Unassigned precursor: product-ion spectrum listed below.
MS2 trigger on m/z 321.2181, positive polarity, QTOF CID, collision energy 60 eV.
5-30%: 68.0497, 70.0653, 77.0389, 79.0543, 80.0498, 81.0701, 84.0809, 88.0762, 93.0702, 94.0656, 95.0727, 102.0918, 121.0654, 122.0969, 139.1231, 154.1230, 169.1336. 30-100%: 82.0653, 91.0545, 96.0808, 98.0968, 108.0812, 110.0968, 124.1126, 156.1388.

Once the [M+H]+ adduct is accounted for, M = 321.2181 - 1.0073 = 320.2108 Da.
There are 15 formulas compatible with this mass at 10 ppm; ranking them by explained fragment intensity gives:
C18H28N2O3 +2.6 ppm, 100%
C16H25FN6 -5.2 ppm, 86%
C11H28N8OS +0.5 ppm, 79%
Assigned: C18H28N2O3; ppm error +2.6; rings + double bonds 6.
Reading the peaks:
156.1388 C9H18NO+, loss of C9H11NO2
124.1126 C8H14N+, loss of C10H15NO3
110.0968 C7H12N+, loss of C11H17NO3
98.0968 C6H12N+, loss of C12H17NO3
91.0545 C7H7+, loss of C11H22N2O3
Here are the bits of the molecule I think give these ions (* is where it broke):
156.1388 *CC1CCN(CCOC)CC1
124.1126 *CCN1CCC(C*)CC1
91.0545 *c1cccc(C)c1
Output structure COCCN1CCC(CNC(=O)COc2cccc(C)c2)CC1, formula C18H28N2O3.
